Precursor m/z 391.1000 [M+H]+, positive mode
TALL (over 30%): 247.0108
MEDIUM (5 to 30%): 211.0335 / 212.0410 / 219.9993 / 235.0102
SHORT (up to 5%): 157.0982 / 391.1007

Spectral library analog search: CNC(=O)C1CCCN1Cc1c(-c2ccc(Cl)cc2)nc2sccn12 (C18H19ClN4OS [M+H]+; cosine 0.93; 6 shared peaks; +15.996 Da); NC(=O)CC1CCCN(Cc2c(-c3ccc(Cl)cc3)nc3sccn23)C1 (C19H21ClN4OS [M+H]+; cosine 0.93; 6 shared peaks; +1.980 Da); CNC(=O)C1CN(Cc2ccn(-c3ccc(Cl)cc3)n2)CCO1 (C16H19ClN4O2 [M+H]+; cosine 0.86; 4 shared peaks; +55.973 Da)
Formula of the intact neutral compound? C18H19ClN4O2S
Structure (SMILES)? C1C(C(=O)NC)OCCN1Cc1c(-c2ccc(Cl)cc2)nc2sccn12
Which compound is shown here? 4-{[6-(4-chlorophenyl)imidazo[2,1-b][1,3]thiazol-5-yl]methyl}-N-methylmorpholine-2-carboxamide
MS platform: Bruker timsTOF Pro 2
Energy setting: 20/40/60 eV combined
Collision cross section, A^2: 190.5
